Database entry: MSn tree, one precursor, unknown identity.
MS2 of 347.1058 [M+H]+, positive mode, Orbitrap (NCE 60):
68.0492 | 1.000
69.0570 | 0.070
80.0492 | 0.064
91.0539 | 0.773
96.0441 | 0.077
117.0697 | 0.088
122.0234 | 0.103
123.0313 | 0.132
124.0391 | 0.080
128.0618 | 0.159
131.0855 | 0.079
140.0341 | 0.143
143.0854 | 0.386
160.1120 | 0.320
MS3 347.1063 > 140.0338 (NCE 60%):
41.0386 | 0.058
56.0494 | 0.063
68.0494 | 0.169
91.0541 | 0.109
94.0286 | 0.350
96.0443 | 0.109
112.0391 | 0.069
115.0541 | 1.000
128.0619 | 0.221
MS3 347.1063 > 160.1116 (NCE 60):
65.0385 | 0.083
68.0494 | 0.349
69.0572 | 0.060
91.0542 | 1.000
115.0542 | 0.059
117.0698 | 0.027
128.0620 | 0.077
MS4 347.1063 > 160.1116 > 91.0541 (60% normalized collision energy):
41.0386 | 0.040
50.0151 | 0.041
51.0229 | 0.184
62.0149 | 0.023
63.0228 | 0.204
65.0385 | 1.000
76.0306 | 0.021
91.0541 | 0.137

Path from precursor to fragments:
C17H19N2O4S+ -(C6H5NO4S)-> C11H14N+ -(C4H7N)-> C7H7+
1. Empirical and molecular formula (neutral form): C17H18N2O4S
2. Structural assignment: O=C(O)c1cncc(S(=O)(=O)N2CCC(Cc3ccccc3)C2)c1
